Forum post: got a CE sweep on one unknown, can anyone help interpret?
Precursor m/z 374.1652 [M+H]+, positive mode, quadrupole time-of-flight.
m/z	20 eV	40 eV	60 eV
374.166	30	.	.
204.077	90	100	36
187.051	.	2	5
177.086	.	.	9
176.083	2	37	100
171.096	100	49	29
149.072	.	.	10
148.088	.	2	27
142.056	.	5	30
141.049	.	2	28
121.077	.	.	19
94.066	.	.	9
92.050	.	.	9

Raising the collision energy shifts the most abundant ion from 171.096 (C8H15N2S+) to 176.083 (C9H10N3O+).
{"fragments": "204.077 C10H10N3O2+; 176.083 C9H10N3O+; 171.096 C8H15N2S+; 148.088 C8H10N3+; 142.056 C6H10N2S+; 141.049 C6H9N2S+", "formula": "C18H23N5O2S", "smiles": "CCC(C)c1csc(N(C)C(=O)Cc2c(C)nc3cc(=O)[nH]n3c2C)n1"}
